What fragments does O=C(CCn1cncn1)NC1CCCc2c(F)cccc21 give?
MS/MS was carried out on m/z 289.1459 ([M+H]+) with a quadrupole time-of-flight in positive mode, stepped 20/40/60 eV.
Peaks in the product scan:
[289.1464,97]  [220.1146,12]  [149.0770,100]  [147.0615,6]  [141.0785,5]  [134.0534,10]  [133.0450,3]  [129.0706,5]  [128.0630,2]  [127.0544,2]  [109.0456,63]  [72.0455,18]
Ion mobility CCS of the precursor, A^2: 170.5
